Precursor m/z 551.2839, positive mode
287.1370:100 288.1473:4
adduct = [2M+Na]+
formula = C14H20N2O3
fragments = 287.1370 C14H20N2NaO3+
instrument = Bruker timsTOF Pro 2
collision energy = 20 eV
ccs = 238.1
